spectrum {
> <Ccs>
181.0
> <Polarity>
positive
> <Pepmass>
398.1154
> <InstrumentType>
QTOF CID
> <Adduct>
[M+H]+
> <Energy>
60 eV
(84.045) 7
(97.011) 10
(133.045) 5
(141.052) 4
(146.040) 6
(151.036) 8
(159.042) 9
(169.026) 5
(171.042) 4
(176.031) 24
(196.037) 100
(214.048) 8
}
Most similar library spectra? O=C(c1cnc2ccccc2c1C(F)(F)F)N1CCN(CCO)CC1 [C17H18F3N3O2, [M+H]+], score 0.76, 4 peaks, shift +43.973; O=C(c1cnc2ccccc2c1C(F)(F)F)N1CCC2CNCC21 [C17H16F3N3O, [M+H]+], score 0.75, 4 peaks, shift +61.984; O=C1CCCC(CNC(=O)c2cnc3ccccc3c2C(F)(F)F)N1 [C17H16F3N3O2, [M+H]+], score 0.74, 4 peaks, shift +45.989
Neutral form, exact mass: 397.1072
Formula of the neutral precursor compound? C18H18F3N3O2S
Major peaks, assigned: 214.048 C10H7F3NO+; 196.037 C10H5F3N+; 171.042 C9H6F3+; 169.026 C9H4F3+; 159.042 C8H6F3+; 84.045 C4H6NO+
Calc. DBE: 10
Any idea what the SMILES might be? FC(F)(F)c1cccc(C2CN(C(=O)c3snnc3C3CC3)C(C)CO2)c1
